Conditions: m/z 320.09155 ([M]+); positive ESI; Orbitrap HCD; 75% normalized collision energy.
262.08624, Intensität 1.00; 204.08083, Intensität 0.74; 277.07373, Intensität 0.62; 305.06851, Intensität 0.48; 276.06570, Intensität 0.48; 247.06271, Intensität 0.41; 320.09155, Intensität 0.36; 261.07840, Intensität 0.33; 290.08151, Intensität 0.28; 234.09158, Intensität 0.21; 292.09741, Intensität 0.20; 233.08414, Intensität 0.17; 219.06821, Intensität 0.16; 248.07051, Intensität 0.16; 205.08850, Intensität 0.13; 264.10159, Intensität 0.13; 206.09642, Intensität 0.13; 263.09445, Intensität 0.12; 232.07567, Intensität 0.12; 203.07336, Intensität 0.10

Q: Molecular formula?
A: C19H14NO4+
Q: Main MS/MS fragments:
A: 305.06851 C18H11NO4+, 290.08151 C18H12NO3+, 277.07373 C17H11NO3+, 276.06570 C17H10NO3+, 262.08624 C17H12NO2+, 261.07840 C17H11NO2+, 247.06271 C16H9NO2+, 204.08083 C15H10N+
Q: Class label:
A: Alkaloids and derivatives > Protoberberine alkaloids and derivatives
Q: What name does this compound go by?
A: Pseudocoptisine
Q: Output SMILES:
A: c1c2c(cc3c1OCO3)-c1cc3cc4c(cc3c[n+]1CC2)OCO4
Q: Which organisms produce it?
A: Thalictrum przewalskii
